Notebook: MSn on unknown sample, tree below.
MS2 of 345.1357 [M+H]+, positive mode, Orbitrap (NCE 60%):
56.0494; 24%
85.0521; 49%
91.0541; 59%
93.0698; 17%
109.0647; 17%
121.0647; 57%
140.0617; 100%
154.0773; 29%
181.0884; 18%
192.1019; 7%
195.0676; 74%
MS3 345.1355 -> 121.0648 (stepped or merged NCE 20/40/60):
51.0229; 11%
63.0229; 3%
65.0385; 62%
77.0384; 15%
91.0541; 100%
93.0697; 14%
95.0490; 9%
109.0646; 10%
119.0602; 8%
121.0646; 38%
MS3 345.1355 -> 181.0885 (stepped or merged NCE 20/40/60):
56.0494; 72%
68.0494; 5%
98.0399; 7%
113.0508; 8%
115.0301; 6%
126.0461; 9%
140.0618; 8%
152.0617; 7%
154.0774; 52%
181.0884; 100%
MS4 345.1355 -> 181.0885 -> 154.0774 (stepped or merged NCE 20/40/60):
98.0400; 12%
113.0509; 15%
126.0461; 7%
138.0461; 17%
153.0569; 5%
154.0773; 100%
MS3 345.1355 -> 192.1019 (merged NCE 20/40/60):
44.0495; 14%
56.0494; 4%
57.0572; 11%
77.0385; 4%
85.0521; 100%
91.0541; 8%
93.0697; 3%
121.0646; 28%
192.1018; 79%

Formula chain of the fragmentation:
C17H18FN4O3+ -(C9H9FN4O2)-> C8H9O+
C17H18FN4O3+ -(C9H8O3)-> C8H10FN4+ -(CHN)-> C7H9FN3+
C17H18FN4O3+ -(C6H4FN3O)-> C11H14NO2+
What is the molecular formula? C17H17FN4O3. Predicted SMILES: Cc1ccccc1OCC(=O)N1CCN(c2ncc(F)cn2)C(=O)C1.
